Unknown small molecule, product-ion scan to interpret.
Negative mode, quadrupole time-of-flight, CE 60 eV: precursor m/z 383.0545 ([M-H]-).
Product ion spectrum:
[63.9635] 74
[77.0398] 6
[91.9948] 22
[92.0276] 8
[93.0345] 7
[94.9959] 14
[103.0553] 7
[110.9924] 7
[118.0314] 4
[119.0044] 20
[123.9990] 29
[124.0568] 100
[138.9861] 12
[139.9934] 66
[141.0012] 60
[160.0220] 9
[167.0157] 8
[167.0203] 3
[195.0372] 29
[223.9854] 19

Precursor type [M-H]-; M(neutral) = 383.0545 + 1.0073 = 384.0618 Da.
Mass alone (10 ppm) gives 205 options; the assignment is C16H17FN2O4S2, error +1.0 ppm, RDBE 9.
Assign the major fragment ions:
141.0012 C6H5O2S-, loss of C10H11FN2O2S
139.9934 C6H4O2S-, loss of C10H12FN2O2S
124.0568 C7H7FN-, loss of C9H9NO4S2
123.9990 C6H4OS-, loss of C10H12FN2O3S
119.0044 C3H5NO2S-, loss of C13H11FNO2S
94.9959 C5H3S-, loss of C11H13FN2O4S
63.9635 O2S-, loss of C16H16FN2O2S
These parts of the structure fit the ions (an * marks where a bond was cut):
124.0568 *N(C)c1ccccc1F
119.0044 *S(=O)(=O)NC1CC1
These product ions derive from CN(c1ccccc1F)S(=O)(=O)c1cccc(S(=O)(=O)NC2CC2)c1, molecular formula C16H17FN2O4S2.
